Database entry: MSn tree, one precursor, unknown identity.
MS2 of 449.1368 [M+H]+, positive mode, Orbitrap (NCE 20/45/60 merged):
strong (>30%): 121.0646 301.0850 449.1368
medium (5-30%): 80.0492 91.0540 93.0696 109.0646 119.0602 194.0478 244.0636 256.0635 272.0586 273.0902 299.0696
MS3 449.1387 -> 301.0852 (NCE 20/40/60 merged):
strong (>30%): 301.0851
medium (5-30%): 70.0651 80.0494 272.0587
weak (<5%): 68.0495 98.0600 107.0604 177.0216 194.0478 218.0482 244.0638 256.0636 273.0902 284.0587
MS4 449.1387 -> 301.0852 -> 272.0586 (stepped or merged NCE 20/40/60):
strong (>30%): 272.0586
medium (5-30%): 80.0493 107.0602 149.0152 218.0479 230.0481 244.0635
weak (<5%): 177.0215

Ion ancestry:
C24H22ClN4O3+ -(C9H8O2)-> C15H14ClN4O+ -(CH3N)-> C14H11ClN3O+
1. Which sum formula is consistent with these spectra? C24H21ClN4O3
2. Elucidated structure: COc1ccccc1CC(=O)N1CCc2c(nc3cc(-c4ccccc4Cl)[nH]n3c2=O)C1
